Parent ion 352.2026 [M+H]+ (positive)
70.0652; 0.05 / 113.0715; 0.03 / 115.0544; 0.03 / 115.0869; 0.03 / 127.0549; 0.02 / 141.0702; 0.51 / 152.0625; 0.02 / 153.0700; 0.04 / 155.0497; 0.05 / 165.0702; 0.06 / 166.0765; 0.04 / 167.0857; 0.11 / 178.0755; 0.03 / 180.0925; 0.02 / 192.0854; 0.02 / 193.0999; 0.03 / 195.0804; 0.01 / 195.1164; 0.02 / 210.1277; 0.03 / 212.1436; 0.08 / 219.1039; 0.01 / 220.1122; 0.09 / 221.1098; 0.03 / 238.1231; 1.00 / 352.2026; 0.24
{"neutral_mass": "351.1947", "candidate_formulas": "C13H27ClFN7O (+1.0 ppm), C21H25N3O2 (+1.8 ppm), C11H26FN9OS (-3.4 ppm), C15H27F2N3O4 (-4.7 ppm), C16H31FNO4P (-6.1 ppm); 33 CHNOPSFCl formulas within 10 ppm", "formula": "C21H25N3O2", "precursor_ion": "C21H26N3O2+", "diagnostic_ions": "70.0652 = pyrrolinium (proline/pyrrolidine immonium)", "smiles": "CN1CCC(NC(=O)N2CCCC2Cc2ccc3ccccc3c2)C1=O", "instrument": "Bruker timsTOF Pro 2", "collision_energy": "20/40/60 eV combined", "ccs": "176.2"}
